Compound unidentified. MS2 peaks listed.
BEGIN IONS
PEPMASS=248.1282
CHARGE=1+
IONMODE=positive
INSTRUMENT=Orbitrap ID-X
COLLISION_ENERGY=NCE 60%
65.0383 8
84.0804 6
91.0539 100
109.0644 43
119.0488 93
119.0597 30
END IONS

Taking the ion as [M+H]+, the neutral mass is 248.1282 - 1.0073 = 247.1209 Da.
The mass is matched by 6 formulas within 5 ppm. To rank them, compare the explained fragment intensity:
C14H17NO3 +0.3 ppm, 89%
C7H17N7OS -2.5 ppm, 56%
C8H18N5O2P +4.5 ppm, 56%
C12H19F2NS +1.2 ppm, 41%
C9H18ClN5O +3.8 ppm, 20%
m/z 119.0488 cannot arise from C7H17N7OS, but from C14H17NO3 it is readily C8H7O+.
The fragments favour C14H17NO3 (+0.3 ppm; RDBE 7).
Breaking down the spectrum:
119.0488 C8H7O+, loss of C6H11NO2
91.0539 C7H7+, loss of C7H11NO3
84.0804 C5H10N+, loss of C9H8O3; tetrahydropyridinium (piperidine type)
65.0383 C5H5+, loss of C9H13NO3
Fragments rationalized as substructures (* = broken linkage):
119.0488 *C(=O)c1ccc(C)cc1
91.0539 *c1ccc(C)cc1
84.0804 *C1CCCCN1*
The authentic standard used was 1-(4-METHYLBENZOYL)PIPERIDINE-2-CARBOXYLIC ACID, C14H17NO3, SMILES Cc1ccc(C(=O)N2CCCCC2C(=O)O)cc1.
